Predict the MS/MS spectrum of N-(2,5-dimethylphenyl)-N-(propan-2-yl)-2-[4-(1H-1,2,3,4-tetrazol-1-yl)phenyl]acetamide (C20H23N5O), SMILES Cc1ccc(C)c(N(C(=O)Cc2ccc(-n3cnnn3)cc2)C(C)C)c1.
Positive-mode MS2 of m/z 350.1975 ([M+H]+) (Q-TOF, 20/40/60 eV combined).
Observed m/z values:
major, >30% | 131.0608 / 350.1978
moderate, 5-30% | 77.0385 / 104.0498 / 105.0701 / 106.0649 / 107.0730 / 120.0806 / 122.0967 / 148.0765 / 159.0558 / 160.0748 / 280.1447
minor, <5% | 90.0463
CCS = 201.4
